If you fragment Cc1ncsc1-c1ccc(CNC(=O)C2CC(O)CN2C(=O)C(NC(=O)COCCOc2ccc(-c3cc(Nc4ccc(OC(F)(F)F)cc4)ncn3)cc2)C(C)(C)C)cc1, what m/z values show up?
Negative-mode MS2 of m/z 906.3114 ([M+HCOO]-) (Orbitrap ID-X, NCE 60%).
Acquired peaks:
TALL (> 30 %): 346.079
MEDIUM (5–30 %): 84.990 117.034 252.038 260.082 277.084 304.058 344.063
SHORT (≤ 5 %): 118.030 152.071 174.038 201.027 225.028 345.072
